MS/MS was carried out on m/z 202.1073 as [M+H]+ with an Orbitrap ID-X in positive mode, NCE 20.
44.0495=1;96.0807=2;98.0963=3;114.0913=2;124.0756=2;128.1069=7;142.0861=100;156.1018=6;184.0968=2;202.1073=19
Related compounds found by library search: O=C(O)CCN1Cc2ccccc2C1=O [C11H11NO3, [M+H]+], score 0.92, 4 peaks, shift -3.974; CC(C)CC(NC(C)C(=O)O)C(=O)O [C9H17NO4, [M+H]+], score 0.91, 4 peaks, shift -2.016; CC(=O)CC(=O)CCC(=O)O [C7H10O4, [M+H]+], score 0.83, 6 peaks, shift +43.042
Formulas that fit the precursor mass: C9H15NO4 (-0.4 ppm)
Neutral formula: C9H15NO4
Give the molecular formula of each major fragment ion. 156.1018 C8H14NO2+; 142.0861 C7H12NO2+; 128.1069 C7H14NO+
Which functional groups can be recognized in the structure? carboxylic acid, lactam, methoxy
Annotated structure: COC1CCCCN(CC(=O)O)C1=O
